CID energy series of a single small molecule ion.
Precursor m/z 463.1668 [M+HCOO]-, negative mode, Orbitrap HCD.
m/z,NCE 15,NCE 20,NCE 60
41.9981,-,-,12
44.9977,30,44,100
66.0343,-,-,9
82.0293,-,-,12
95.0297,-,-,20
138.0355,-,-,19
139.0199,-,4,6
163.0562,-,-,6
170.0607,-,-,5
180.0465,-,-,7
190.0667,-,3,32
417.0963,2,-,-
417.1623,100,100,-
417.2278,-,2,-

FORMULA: C25H23FN2O3
SMILES: O=C(NCc1ccc(-c2ccccc2)cc1)C1CC(O)CN1C(=O)c1ccc(F)cc1
